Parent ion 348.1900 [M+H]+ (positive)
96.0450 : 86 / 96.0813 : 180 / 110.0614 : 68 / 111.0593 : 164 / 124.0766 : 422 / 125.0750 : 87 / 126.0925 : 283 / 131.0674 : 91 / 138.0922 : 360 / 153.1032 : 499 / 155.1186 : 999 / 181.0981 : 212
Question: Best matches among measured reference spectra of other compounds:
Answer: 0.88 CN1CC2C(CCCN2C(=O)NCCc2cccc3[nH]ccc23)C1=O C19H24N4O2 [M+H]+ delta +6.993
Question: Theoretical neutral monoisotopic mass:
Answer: 347.1821
Question: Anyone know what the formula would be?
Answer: C16H24F3N3O2
Question: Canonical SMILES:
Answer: CN1CC2C(CCCN2C(=O)NC(C2CCCC2)C(F)(F)F)C1=O
Question: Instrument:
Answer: Bruker timsTOF Pro 2
Question: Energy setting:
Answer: 40 eV
Question: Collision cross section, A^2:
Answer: 180.8
